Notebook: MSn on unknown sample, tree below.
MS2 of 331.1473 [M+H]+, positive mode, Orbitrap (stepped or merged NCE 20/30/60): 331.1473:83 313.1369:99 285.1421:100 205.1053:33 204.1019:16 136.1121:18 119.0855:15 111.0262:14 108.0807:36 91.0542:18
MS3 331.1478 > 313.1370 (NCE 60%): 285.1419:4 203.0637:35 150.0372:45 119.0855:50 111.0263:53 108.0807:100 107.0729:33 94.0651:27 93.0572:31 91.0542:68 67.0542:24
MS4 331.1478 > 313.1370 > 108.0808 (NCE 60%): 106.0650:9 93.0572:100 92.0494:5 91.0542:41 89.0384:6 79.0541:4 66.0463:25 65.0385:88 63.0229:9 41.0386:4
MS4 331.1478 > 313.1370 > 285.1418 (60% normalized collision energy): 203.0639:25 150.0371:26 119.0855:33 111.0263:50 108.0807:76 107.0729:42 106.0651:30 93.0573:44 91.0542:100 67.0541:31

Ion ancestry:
C18H23N2O2S+ -(H2O)-> C18H21N2OS+ -(C11H11NOS)-> C7H10N+
C18H23N2O2S+ -(H2O)-> C18H21N2OS+ -(CO)-> C17H21N2S+
{"formula": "C18H22N2O2S", "smiles": "CCCC1CC(C)(c2csc(Nc3ccc(C)cc3)n2)OC1=O"}
